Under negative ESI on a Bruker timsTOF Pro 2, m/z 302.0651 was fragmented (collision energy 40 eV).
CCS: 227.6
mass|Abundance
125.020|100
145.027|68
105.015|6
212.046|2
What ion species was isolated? [M-H]-. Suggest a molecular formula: C13H12F3NO4. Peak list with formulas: 145.027 C7H4F3-, 125.020 C7H3F2-, 105.015 C7H2F-. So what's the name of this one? 4-[3-(difluoromethyl)-2-fluorobenzoyl]morpholine-2-carboxylic acid. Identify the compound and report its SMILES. O=C(O)C1CN(C(=O)c2cccc(C(F)F)c2F)CCO1.
